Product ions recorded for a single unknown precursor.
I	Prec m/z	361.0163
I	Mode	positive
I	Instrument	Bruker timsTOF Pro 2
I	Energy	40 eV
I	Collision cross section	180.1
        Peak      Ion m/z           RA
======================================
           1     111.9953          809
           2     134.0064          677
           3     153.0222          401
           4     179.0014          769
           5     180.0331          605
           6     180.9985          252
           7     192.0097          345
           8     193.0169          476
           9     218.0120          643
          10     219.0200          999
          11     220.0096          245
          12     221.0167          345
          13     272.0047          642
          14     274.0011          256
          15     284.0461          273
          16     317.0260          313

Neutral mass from [M+H]+: 361.0163 - 1.0073 = 360.0090 Da.
Mass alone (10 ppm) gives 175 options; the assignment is C15H9ClN4O3S, error +1.8 ppm, RDBE 13.
The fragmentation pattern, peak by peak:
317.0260 C14H10ClN4OS+, loss of CO2
193.0169 C9H6ClN2O+, loss of C6H4N2O2S
179.0014 C8H4ClN2O+, loss of C7H6N2O2S
Suggested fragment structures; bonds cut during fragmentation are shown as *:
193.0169 *Cc1cc(=O)n2cc(Cl)ccc2n1
179.0014 *c1cc(=O)n2cc(Cl)ccc2n1
The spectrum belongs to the C15H9ClN4O3S compound O=c1oc(-c2cccs2)nn1Cc1cc(=O)n2cc(Cl)ccc2n1.
